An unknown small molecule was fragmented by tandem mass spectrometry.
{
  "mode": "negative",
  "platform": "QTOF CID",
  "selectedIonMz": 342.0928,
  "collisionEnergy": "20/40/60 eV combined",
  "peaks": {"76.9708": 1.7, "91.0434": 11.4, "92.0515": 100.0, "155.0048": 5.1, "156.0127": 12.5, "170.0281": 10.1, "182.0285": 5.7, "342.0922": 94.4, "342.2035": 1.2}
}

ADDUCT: [M-H]-
FORMULA: C17H17N3O3S
SMILES: O=C(NCCS(=O)(=O)Nc1ccccc1)c1cc2ccccn2c1
